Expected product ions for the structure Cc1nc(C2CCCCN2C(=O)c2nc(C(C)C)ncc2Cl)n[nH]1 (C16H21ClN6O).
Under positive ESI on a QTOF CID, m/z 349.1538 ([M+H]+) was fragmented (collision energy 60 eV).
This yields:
81.0457 8 C4H5N2+
84.0558 9 C3H6N3+
84.0817 15 C5H10N+
85.9795 35
92.0499 11 C6H6N+
96.0563 18 C4H6N3+
97.0643 8 C6H9O+
110.0719 13 C5H8N3+
112.9906 100 C4H2ClN2+
122.0716 34 C6H8N3+
134.0719 23 C7H8N3+
135.0790 15
142.0289 9
148.0877 7 C8H10N3+
150.1029 22 C8H12N3+
155.0373 22 C7H8ClN2+
CCS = 182.6
